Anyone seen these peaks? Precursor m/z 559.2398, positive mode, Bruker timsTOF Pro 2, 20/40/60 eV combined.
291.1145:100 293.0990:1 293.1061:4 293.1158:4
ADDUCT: [2M+Na]+
FORMULA: C13H20N2O2S
